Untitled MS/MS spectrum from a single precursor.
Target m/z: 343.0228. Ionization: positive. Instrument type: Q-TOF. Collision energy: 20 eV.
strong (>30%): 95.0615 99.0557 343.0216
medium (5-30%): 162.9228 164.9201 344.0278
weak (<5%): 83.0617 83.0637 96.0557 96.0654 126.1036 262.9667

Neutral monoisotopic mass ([M+H]+): 343.0228 - 1.0073 = 342.0155 Da
The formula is C12H15BrN4OS (+1.5 ppm, RDBE 7).
Going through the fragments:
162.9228 C4H4BrS+, loss of C8H12N4O
99.0557 C4H7N2O+, loss of C8H9BrN2S
95.0615 C5H7N2+, loss of C7H9BrN2OS
Likely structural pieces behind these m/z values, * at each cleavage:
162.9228 *c1cc(Br)cs1
99.0557 *CNC(=O)N(C)C*
95.0615 *Cc1cnn(C)c1
These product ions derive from CN(Cc1cnn(C)c1)C(=O)NCc1cc(Br)cs1, molecular formula C12H15BrN4OS.
